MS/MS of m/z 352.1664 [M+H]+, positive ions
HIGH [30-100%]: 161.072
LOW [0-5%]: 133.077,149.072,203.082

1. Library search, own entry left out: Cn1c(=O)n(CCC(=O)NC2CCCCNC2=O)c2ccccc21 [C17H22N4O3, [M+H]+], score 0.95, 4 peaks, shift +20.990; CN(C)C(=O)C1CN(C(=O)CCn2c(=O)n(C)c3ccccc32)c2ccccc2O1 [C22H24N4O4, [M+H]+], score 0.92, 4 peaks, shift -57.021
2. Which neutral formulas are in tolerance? C9H24ClF2N7O3 (-1.7 ppm), C20H21N3O3 (+2.4 ppm), C17H25N3O3S (-7.2 ppm), C13H26N3O6P (+9.1 ppm); 51 CHNOPSFCl formulas within 10 ppm
3. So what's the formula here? C20H21N3O3
4. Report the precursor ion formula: C20H22N3O3+
5. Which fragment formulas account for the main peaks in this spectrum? 203.082 C11H11N2O2+; 161.072 C9H9N2O+; 149.072 C8H9N2O+; 133.077 C8H9N2+
6. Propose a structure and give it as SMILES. CC1COc2ccccc2N1C(=O)CCn1c(=O)n(C)c2ccccc21
7. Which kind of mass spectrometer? Bruker timsTOF Pro 2
8. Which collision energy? 40 eV
9. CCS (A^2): 184.6
